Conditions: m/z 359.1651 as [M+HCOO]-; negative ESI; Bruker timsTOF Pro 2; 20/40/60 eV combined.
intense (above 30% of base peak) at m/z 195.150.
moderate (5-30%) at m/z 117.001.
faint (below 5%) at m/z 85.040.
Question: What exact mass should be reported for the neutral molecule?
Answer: 314.1664
Question: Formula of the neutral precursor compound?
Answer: C15H26N2O3S
Question: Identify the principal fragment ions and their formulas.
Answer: 195.150 C11H19N2O-; 117.001 C4H5O2S-; 85.040 C3H5N2O-
Question: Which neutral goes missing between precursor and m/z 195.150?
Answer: C5H8O4S
Question: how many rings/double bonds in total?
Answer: 4
Question: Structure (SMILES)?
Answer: C1C(N(C)C(=O)NCC(C)(C)C2=CCCC2)CCS1(=O)=O
